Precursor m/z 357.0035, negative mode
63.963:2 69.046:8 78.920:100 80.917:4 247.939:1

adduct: [M-H]-
formula: C12H15BrN4O2S
precursor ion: C12H14BrN4O2S-
diagnostic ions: 78.920 = bromide
smiles: CCn1cnnc1CNS(=O)(=O)c1ccc(C)cc1Br
instrument: Bruker timsTOF Pro 2
collision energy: 60 eV
ccs: 172.1
